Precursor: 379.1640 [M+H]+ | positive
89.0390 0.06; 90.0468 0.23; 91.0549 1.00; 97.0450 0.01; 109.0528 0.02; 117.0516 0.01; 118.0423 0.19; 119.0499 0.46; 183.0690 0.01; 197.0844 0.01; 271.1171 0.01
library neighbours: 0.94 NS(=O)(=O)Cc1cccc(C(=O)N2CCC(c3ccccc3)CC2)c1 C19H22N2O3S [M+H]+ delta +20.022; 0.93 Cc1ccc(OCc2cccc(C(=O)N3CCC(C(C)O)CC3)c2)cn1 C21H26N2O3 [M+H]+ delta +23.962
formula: C20H21F3N2O2
groups: amide; benzene ring; pyridine; piperidine; trifluoromethyl
name: 2-methyl-5-({3-[4-(trifluoromethyl)piperidine-1-carbonyl]phenyl}methoxy)pyridine
smiles: Cc1ccc(OCc2cccc(C(=O)N3CCC(C(F)(F)F)CC3)c2)cn1
instrument: Bruker timsTOF Pro 2
collision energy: 60 eV
ccs: 184.9
